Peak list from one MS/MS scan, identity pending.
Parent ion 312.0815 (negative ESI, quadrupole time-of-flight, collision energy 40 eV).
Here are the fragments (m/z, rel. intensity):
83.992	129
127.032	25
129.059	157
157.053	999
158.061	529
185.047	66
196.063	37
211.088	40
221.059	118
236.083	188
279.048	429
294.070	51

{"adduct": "[M-H]-", "neutral_losses": "H2O (water) to 294.070", "formula": "C16H15N3O2S", "smiles": "Cc1cccc2c(O)c(C(=O)N(C)Cc3nccs3)cnc12"}
